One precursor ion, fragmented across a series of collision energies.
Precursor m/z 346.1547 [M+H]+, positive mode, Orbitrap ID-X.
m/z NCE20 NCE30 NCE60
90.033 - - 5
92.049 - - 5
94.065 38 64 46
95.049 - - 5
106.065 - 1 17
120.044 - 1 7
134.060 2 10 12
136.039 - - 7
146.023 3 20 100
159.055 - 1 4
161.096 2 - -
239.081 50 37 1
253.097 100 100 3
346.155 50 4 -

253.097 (C15H13N2O2+) is most intense at low collision energy but is overtaken by 146.023 (C8H4NO2+) at high collision energy.
{"fragments": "253.097 C15H13N2O2+; 239.081 C14H11N2O2+; 146.023 C8H4NO2+; 134.060 C8H8NO+; 106.065 C7H8N+; 94.065 C6H8N+", "formula": "C21H19N3O2", "smiles": "CN(C(=O)c1cccc(NC(=O)Nc2ccccc2)c1)c1ccccc1"}
